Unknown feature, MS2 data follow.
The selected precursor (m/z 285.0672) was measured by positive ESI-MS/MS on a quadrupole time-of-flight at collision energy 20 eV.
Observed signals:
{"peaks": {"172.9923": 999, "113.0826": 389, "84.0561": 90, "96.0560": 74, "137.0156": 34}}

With [M+H]+ as the ion type, we get M = 285.0672 - 1.0073 = 284.0599.
49 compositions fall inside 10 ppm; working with C12H14Cl2N4 (+1.3 ppm; RDBE 7).
Explaining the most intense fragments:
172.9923 C8H7Cl2+, loss of C4H8N4
137.0156 C8H6Cl+, loss of C4H9ClN4
113.0826 C4H9N4+, loss of C8H6Cl2
96.0560 C4H6N3+, loss of C8H9Cl2N
84.0561 C3H6N3+, loss of C9H9Cl2N
Annotated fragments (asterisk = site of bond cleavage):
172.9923 *C(C)c1ccc(Cl)cc1Cl
113.0826 *NCc1ncnn1C
96.0560 *Cc1ncnn1C
84.0561 *c1ncnn1C
Structure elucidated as CC(NCc1ncnn1C)c1ccc(Cl)cc1Cl; its formula is C12H14Cl2N4.
